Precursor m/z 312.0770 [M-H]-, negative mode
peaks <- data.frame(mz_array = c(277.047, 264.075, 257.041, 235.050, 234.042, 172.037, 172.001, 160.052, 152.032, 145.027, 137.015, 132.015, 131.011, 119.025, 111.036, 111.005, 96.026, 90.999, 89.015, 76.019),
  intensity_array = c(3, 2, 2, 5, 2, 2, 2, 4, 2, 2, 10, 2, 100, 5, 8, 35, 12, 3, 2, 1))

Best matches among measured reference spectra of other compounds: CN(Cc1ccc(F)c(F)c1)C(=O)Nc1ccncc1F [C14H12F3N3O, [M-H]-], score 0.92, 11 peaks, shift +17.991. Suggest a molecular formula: C14H11F4N3O. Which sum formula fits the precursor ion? C14H10F4N3O-. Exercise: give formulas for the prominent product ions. 131.011 C6H2F3-; 119.025 C6H3N2O-; 111.036 C5H4FN2-; 111.005 C6HF2-; 96.026 C5H3FN-. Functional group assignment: urea; benzene ring; pyridine; aryl fluoride. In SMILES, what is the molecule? CN(Cc1cc(F)c(F)c(F)c1)C(=O)Nc1ccncc1F. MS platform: Bruker timsTOF Pro 2. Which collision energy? 40 eV. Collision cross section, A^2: 165.6.
